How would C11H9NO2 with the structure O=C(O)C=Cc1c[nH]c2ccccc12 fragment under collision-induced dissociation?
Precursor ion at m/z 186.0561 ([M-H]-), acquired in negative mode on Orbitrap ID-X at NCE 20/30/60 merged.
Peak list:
116.0499 8 C8H6N-
140.0498 2 C10H6N-
142.0657 100 C10H8N-
186.0552 33 C11H8NO2-
